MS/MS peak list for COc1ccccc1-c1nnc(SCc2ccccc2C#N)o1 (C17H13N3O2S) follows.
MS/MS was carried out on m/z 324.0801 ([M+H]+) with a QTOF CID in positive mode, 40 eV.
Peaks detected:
BEGIN PEAKS
89.039=12
116.050=100
131.061=2
135.045=20
249.090=2
END PEAKS
